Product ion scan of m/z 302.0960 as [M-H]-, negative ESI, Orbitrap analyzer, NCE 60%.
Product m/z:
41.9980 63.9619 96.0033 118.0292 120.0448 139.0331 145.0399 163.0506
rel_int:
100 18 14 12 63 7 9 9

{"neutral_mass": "303.1041", "formula": "C15H17N3O2S", "smiles": "c1cc(C)c(C=NNC(=O)CNc2ccccc2OC)s1", "name": "2-(2-methoxyanilino)-N'-[(3-methylthien-2-yl)methylene]acetohydrazide"}
